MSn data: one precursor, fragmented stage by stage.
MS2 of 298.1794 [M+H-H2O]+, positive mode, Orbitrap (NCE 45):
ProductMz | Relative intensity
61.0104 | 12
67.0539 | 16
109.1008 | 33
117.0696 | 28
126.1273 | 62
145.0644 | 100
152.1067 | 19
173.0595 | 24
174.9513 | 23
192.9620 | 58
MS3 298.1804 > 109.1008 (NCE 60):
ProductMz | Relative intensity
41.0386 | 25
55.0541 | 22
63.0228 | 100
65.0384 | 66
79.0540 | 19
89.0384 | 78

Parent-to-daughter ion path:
C19H24NO2+ -(C11H11NO2)-> C8H13+
- Formula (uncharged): C19H25NO3
- What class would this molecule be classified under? Phenylpropanoic acids
- Annotated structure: O=C(O)C(CC(=O)N1CC2CCCCC2C1)Cc1ccccc1
- Name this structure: Mitiglinide
